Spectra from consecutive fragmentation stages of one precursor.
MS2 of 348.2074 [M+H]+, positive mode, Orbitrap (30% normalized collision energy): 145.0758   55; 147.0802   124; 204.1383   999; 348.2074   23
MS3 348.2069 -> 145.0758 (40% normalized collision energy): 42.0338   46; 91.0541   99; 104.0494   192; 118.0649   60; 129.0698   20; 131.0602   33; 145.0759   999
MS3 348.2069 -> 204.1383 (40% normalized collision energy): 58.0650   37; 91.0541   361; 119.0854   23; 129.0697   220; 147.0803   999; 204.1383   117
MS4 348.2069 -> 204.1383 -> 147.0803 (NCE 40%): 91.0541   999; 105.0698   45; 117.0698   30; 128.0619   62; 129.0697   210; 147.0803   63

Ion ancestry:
C22H26N3O+ -(C13H17NO)-> C9H9N2+
C22H26N3O+ -(C9H8N2)-> C13H18NO+ -(C3H7N)-> C10H11O+
formula	C22H25N3O
smiles	O=C(CCCc1ccccc1)NCCCn1ccnc1-c1ccccc1
